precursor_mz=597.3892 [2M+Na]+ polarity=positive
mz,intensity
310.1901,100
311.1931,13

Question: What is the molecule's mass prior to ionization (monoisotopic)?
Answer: 287.1998
Question: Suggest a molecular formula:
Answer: C17H25N3O
Question: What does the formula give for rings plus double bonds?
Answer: 7
Question: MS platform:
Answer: Bruker timsTOF Pro 2
Question: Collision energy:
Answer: 40 eV
Question: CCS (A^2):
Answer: 240.2
